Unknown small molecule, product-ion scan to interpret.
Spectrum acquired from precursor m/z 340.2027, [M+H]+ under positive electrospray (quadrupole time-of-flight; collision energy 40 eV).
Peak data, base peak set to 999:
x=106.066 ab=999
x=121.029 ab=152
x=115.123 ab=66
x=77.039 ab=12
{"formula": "C20H25N3O2", "smiles": "CCN1CCN(Cc2ccc(NC(=O)c3ccccc3O)cc2)CC1"}
